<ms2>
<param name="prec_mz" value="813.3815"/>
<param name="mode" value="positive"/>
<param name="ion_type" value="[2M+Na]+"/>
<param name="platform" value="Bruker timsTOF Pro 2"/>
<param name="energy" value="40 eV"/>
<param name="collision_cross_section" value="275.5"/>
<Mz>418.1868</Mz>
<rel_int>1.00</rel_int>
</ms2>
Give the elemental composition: C21H25N5O3. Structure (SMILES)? C1CCC(c2noc(-c3cnn(C)c3)n2)N(C(=O)Cc2ccccc2OC)CC1.
